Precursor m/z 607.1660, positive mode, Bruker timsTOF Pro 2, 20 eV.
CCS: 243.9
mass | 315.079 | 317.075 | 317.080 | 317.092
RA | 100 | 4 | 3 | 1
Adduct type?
[2M+Na]+
What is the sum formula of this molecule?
C14H16N2O3S
